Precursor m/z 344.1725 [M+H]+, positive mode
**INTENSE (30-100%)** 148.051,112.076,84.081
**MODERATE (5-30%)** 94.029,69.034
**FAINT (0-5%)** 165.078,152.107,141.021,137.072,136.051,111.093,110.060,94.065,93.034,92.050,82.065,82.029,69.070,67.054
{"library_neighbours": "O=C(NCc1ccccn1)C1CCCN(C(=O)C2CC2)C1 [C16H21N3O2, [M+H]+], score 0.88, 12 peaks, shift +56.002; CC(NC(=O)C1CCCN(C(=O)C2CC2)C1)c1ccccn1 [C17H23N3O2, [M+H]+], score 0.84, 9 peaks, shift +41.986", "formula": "C17H21N5O3", "fragments": "165.078 C7H9N4O+, 148.051 C7H6N3O+, 112.076 C6H10NO+, 94.029 C5H4NO+, 84.081 C5H10N+, 82.065 C5H8N+, 69.070 C5H9+, 69.034 C4H5O+", "groups": "amide, piperidine, furan", "smiles": "O=C(NCc1nc(-c2ccco2)n[nH]1)C1CCCN(C(=O)C2CC2)C1", "name": "1-cyclopropanecarbonyl-N-{[3-(furan-2-yl)-1H-1,2,4-triazol-5-yl]methyl}piperidine-3-carboxamide", "instrument": "Bruker timsTOF Pro 2", "collision_energy": "60 eV", "ccs": "174.7"}
